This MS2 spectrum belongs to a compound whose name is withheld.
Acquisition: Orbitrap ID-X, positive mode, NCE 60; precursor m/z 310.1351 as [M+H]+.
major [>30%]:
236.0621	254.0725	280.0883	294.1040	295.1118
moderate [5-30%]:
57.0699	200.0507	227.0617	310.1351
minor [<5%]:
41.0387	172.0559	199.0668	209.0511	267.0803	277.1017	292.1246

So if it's [M+H]+, the molecule itself is 310.1351 - 1.0073 = 309.1278 Da.
5 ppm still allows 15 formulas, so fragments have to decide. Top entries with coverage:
C12H24ClN3O2S +0.2 ppm, 100%
C18H16FN3O +0.3 ppm, 100%
C11H24N3O3PS +0.7 ppm, 100%
C10H17F6N3O +0.8 ppm, 95%
C8H14F3N9O +1.6 ppm, 100%
NOTE: C18H16FN3O and C8H14F3N9O tie on coverage -> reporting C18H16FN3O (+0.3 ppm, RDBE 12)
Subformula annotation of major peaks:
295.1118 C17H14FN3O+, loss of a methyl radical (CH3)
294.1040 C17H13FN3O+, loss of CH4
292.1246 C18H15FN3+, loss of water (H2O)
280.0883 C16H11FN3O+, loss of C2H6
254.0725 C14H9FN3O+, loss of butene (C4H8)
236.0621 C14H7FN3+, loss of C4H10O
57.0699 C4H9+, loss of C14H8FN3O; butyl cation
Answer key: Pyridone 6 (C18H16FN3O); SMILES CC(C)(C)c1nc2c3cc[nH]c(=O)c3c3cc(F)ccc3c2[nH]1
